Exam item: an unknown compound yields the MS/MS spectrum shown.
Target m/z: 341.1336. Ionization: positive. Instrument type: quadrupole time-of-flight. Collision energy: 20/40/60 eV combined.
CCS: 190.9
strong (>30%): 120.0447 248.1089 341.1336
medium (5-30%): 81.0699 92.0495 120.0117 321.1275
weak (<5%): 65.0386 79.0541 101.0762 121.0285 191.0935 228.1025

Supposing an [M+H]+ ion, M works out to 341.1336 - 1.0073 = 340.1263 Da.
The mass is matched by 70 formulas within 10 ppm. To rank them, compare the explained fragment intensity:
C14H15F3N6O +1.1 ppm, 100%
C16H21FN2O3S +1.9 ppm, 100%
C11H16F4N6O2 -2.2 ppm, 98%
C12H20F3N4O2P -3.7 ppm, 98%
C10H22FN6O2PS +4.9 ppm, 98%
Both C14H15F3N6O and C16H21FN2O3S rationalize the MS/MS pattern to the same extent, and the correct formula is C16H21FN2O3S (+1.9 ppm, RDBE 7).
Taking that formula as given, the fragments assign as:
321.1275 C16H21N2O3S+, loss of hydrogen fluoride (FH)
248.1089 C14H15FNO2+, loss of C2H7NOS
228.1025 C14H14NO2+, loss of C2H8FNOS
191.0935 C11H13NO2+, loss of C5H9FNOS
120.0447 C7H6NO+, loss of C9H16FNO2S
120.0117 C3H6NO2S+, loss of C13H16FNO
92.0495 C6H6N+, loss of C10H16FNO3S
81.0699 C6H9+, loss of C10H13FN2O3S
Proposed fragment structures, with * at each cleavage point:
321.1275 *C1CCC(C(=O)Nc2ccc(C(=O)N=S(C)(C)=O)cc2)CC1
248.1089 *C(=O)c1ccc(NC(=O)C2CCC(F)CC2)cc1
228.1025 *C(=O)c1ccc(NC(=O)C2CCC(*)CC2)cc1
120.0117 *C(=O)N=S(C)(C)=O
With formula C16H21FN2O3S, the structure that explains the spectrum is CS(C)(=O)=NC(=O)c1ccc(NC(=O)C2CCC(F)CC2)cc1.
